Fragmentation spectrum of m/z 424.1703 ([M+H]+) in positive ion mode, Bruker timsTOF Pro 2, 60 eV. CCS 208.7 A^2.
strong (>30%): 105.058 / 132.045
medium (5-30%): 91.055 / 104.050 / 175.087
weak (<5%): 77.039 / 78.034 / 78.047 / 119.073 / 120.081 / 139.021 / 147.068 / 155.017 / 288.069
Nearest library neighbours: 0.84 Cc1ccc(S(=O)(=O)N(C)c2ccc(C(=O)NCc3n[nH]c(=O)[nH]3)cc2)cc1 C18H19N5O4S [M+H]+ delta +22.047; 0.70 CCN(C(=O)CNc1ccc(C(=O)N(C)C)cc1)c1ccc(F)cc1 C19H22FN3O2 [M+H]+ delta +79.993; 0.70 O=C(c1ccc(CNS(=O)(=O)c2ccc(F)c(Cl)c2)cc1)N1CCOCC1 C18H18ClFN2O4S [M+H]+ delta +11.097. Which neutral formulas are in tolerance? C15H21F4N7O3 (-2.8 ppm), C23H25N3O3S (+3.2 ppm), C15H26F5N3O3S (+3.6 ppm); 162 CHNOPSFCl formulas within 10 ppm. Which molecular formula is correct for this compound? C23H25N3O3S. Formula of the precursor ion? C23H26N3O3S+. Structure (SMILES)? Cc1ccc(S(=O)(=O)N(C)c2ccc(C(=O)N3CCn4cccc4C3C)cc2)cc1.
